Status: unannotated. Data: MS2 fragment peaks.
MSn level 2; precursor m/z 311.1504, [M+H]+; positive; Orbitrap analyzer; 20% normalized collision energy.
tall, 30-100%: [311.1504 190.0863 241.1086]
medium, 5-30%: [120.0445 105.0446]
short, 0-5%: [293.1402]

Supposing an [M+H]+ ion, M works out to 311.1504 - 1.0073 = 310.1431 Da.
We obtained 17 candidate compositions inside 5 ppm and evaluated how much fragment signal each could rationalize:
C8H20FN8O2P +0.1 ppm, 86%
C17H18N4O2 +0.5 ppm, 100%
C12H19ClN8 +3.2 ppm, 97%
Under C17H18N4O2, m/z 293.1402 reads as C17H17N4O+; under C12H19ClN8 it has no valid formula.
Highest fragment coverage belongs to C17H18N4O2, which deviates by +0.5 ppm and has RDBE 11.
Main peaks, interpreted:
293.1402 C17H17N4O+, loss of water (H2O)
241.1086 C13H13N4O+, loss of C4H6O
190.0863 C11H12NO2+, loss of C6H7N3
120.0445 C7H6NO+, loss of C10H13N3O
105.0446 C6H5N2+, loss of C11H14N2O2
Suggested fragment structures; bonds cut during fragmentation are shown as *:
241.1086 *Nc1ccc(C(=O)NN=Cc2cccnc2)cc1
190.0863 *C(=O)c1ccc(NC(=O)CCC)cc1
105.0446 *N=Cc1cccnc1
Our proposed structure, CCCC(=O)Nc1ccc(C(=O)NN=Cc2cccnc2)cc1, matches the formula C17H18N4O2.
